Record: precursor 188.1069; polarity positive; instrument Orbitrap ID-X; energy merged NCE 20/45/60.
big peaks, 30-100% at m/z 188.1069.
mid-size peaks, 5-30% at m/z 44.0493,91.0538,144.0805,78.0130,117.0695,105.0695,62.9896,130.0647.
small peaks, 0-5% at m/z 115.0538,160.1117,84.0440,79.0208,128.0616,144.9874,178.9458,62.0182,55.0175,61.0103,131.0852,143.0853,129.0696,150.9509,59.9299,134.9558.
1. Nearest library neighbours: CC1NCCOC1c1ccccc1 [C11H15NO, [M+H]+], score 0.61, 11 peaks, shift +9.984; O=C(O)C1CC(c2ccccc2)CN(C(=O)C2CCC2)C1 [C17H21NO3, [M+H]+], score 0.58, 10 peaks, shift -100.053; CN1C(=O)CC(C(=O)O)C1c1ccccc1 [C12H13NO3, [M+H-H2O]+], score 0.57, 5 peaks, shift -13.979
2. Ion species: [M+H-H2O]+
3. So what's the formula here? C12H15NO2
4. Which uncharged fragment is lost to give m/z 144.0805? C2H4O
5. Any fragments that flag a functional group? 91.0538 = benzyl/tropylium
6. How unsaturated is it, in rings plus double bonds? 6
7. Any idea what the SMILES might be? O=C(O)C1CNCC(c2ccccc2)C1
